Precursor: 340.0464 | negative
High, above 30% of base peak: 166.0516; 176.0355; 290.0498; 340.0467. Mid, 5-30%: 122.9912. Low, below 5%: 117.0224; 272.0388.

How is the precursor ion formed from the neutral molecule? [M-H]-. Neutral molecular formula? C15H13F2NO4S. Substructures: ester; amide; methoxy; benzene ring; thiophene. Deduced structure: COC(=O)c1ccc(NC(=O)Cc2ccsc2)c(OC(F)F)c1. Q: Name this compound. methyl 3-(difluoromethoxy)-4-[2-(thiophen-3-yl)acetamido]benzoate. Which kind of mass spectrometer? Bruker timsTOF Pro 2. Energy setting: 20 eV. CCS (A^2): 176.2.
